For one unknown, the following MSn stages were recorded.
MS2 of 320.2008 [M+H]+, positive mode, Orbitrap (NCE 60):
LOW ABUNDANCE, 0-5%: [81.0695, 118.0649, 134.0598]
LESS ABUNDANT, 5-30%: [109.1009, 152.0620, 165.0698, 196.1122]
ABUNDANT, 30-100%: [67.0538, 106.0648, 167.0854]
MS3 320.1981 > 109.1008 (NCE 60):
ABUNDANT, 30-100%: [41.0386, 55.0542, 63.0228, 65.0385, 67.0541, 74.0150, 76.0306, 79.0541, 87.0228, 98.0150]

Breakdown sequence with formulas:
C22H26NO+ -(C14H13NO)-> C8H13+
Which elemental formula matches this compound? C22H25NO
Structure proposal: O=C(NCCC1=CCCCC1)C(c1ccccc1)c1ccccc1
